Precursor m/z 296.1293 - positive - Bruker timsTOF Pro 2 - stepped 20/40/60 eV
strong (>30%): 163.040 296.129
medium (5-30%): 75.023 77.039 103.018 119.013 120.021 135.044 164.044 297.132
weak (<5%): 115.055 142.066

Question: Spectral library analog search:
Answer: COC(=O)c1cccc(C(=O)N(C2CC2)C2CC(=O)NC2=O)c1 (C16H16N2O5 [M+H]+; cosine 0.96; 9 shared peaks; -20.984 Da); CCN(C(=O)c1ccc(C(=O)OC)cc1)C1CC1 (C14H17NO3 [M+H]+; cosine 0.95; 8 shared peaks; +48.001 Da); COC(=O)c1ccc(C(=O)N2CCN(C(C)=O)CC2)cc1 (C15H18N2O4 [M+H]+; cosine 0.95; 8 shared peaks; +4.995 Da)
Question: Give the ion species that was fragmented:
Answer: [M+H]+
Question: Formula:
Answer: C18H17NO3
Question: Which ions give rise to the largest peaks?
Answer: 163.040 C9H7O3+, 135.044 C8H7O2+, 103.018 C7H3O+
Question: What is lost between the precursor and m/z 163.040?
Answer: C9H11N
Question: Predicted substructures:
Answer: ester; amide; methoxy; benzene ring
Question: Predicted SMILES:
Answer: COC(=O)c1ccc(C(=O)N2CCc3ccccc3C2)cc1
